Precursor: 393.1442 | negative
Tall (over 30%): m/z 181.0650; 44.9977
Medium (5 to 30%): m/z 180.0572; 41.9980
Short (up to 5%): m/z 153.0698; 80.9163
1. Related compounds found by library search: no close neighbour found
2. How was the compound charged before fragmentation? [M+HCOO]-
3. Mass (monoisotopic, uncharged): 348.1474
4. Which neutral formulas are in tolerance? C21H23ClF2 (+1.0 ppm), C16H21ClN6O (-1.6 ppm), C21H20N2O3 (-4.0 ppm); 34 CHNOPSFCl formulas within 5 ppm
5. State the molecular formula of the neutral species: C21H20N2O3
6. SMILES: Cn1cccc1C(O)CNC(=O)C1c2ccccc2Oc2ccccc21
7. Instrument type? Orbitrap ID-X
8. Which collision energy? NCE 60
